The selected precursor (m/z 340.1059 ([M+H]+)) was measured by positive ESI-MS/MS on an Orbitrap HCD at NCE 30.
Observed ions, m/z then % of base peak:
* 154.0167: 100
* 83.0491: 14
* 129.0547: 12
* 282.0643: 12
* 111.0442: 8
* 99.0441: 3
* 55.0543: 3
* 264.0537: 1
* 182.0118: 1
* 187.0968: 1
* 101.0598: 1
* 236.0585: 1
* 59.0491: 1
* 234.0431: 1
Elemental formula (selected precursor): C15H19ClN3O4+. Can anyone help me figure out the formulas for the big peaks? 282.0643 C12H13ClN3O3+, 154.0167 C6H5ClN3+, 129.0547 C6H9O3+, 111.0442 C6H7O2+, 83.0491 C5H7O+. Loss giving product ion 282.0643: C3H6O. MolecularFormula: C15H18ClN3O4. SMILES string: c1cc2c(Cl)ncnc2n1C1OC(CO)C2(C)OC(C)(C)OC12.
